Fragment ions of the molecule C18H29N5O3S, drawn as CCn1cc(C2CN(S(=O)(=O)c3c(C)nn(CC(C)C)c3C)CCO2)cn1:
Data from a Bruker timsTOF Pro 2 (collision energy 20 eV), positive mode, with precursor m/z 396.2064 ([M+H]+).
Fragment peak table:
(97.0763 6)(C5H9N2+) (164.1188 30)(C9H14N3+) (180.1136 22)(C9H14N3O+) (181.1214 100)
(215.0851 20)(C9H15N2O2S+) (233.0949 10) (258.1275 4)(C11H20N3O2S+) (300.1370 10)(C13H22N3O3S+)
(396.2070 87)(C18H30N5O3S+)
